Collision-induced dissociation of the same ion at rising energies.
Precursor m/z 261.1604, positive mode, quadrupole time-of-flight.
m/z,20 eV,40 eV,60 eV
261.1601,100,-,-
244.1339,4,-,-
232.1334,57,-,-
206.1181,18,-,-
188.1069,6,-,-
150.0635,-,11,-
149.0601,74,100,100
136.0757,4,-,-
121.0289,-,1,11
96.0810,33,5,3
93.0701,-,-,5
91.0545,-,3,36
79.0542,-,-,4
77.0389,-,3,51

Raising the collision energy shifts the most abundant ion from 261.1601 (C15H21N2O2+) to 149.0601 (C9H9O2+).
1. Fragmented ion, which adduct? [M+H]+
2. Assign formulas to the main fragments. 232.1334 C14H18NO2+; 206.1181 C12H16NO2+; 149.0601 C9H9O2+; 121.0289 C7H5O2+; 96.0810 C6H10N+; 91.0545 C7H7+; 77.0389 C6H5+
3. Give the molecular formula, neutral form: C15H20N2O2
4. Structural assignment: NC1CC12CC(NC(=O)c1cc3c(o1)CCCC3)C2
